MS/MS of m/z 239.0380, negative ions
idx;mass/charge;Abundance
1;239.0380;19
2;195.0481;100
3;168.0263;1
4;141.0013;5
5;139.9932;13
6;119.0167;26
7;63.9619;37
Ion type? [M-H]-. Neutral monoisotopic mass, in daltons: 240.0456. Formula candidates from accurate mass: C9H14F2OS2 (-0.6 ppm), C11H12O4S (-1.5 ppm), C6H13ClN4O2S (+2.1 ppm), C8H10F2O6 (+3.0 ppm); 9 CHNOPSFCl formulas within 5 ppm. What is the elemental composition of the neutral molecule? C11H12O4S. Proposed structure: O=C(O)c1ccc(S(=O)(=O)C2CCC2)cc1. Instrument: Orbitrap ID-X. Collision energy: stepped or merged NCE 20/30/60.
